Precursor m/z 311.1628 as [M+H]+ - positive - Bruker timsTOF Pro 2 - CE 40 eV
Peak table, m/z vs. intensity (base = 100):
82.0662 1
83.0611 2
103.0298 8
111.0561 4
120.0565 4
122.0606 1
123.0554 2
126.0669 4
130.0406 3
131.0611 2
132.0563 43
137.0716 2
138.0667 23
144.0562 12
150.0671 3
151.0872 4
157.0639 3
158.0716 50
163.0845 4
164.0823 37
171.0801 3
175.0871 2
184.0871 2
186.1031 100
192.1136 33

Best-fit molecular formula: C16H18N6O
Annotation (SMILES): Cn1ccnc(N2CCCC(Nc3ccc(C#N)cn3)C2)c1=O
